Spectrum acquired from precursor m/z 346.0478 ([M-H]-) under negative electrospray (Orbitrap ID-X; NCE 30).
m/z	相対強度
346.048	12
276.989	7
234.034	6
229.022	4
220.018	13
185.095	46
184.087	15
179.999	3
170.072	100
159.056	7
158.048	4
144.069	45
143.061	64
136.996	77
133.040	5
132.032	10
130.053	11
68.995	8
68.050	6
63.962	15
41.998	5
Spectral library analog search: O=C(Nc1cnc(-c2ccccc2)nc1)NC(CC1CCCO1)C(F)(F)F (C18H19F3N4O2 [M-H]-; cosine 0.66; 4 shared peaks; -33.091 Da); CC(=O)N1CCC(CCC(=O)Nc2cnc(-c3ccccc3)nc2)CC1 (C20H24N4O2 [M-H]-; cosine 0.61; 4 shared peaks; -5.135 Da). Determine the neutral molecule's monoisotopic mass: 347.0551. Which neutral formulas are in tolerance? C13H12F3N3O3S (-0.2 ppm), C18H9N3O5 (+2.5 ppm), C8H16ClFN5O5P (-3.1 ppm), C10H13N5O7S (+4.3 ppm), C16H6FN7O2 (-4.7 ppm); 54 CHNOPSFCl formulas within 5 ppm. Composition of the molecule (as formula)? C13H12F3N3O3S. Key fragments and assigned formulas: 234.034 C10H8N3O2S-; 220.018 C9H6N3O2S-; 179.999 C7H4N2O2S-; 136.996 C3F3N2O-; 68.995 CF3-; 68.050 C4H6N-; 63.962 O2S-. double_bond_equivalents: 8. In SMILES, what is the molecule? CC1(NS(=O)(=O)c2ccc(-c3noc(C(F)(F)F)n3)cc2)CC1.
